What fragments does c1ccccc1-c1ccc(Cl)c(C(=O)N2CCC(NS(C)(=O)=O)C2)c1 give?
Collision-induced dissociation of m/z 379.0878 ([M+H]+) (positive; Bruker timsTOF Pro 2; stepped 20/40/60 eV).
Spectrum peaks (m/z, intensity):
# s (above 30% of base peak)
215.0264	152.0626
# m (5-30%)
379.0880	187.0314
Collision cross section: 185.2
